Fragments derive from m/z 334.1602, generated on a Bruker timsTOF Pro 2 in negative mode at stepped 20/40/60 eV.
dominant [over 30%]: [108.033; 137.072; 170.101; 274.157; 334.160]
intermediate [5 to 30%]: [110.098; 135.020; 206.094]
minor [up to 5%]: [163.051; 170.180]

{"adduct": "[M-H]-", "neutral_mass": "335.1667", "precursor_ion": "C17H24N3O2S-", "formula": "C17H25N3O2S", "rdbe": "7", "smiles": "CCn1cc(NC(=O)N2CCSC3(CCCCC3)C2)ccc1=O", "name": "N-(1-ethyl-6-oxo-1,6-dihydropyridin-3-yl)-1-thia-4-azaspiro[5.5]undecane-4-carboxamide"}
